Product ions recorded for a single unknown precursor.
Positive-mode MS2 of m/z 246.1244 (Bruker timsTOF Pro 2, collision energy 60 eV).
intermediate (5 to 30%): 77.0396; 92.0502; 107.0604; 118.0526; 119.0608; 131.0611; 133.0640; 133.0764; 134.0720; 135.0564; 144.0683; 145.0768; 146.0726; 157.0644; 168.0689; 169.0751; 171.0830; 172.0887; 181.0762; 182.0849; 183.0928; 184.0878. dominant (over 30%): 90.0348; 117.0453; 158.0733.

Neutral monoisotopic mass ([M+H]+): 246.1244 - 1.0073 = 245.1171 Da
Tolerance 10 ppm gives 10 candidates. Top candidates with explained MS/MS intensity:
C10H16FN3O3 -1.8 ppm, 39%
C13H15N3O2 +2.8 ppm, 99%
C11H20NO3P -3.9 ppm, 43%
Since C13H15N3O2 explains more fragment intensity than any rival, it was chosen (+2.8 ppm, RDBE 8).
So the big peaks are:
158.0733 C9H8N3+, loss of C4H8O2
146.0726 C8H8N3+, loss of C5H8O2
119.0608 C7H7N2+, loss of C6H9NO2
117.0453 C7H5N2+, loss of C6H11NO2
90.0348 C6H4N+, loss of C7H12N2O2
Structural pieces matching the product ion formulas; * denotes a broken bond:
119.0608 *c1nc(C)ccc1C#N
117.0453 *c1nc(C)ccc1C#N
90.0348 *c1ccc(C)nc1*
Result: 1-(3-cyano-6-methylpyridin-2-yl)piperidine-3-carboxylic acid | C13H15N3O2 | Cc1ccc(C#N)c(N2CCCC(C(=O)O)C2)n1
